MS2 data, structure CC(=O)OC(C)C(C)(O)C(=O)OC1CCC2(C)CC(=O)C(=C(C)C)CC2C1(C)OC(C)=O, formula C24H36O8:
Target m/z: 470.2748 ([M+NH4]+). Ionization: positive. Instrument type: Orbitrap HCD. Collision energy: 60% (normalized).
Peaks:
BEGIN PEAKS
217.1591,9
175.1485,5
161.0962,9
147.0804,6
133.1012,8
123.0804,8
119.0854,9
105.0697,6
95.0854,100
93.0698,7
81.0696,5
67.0541,14
END PEAKS
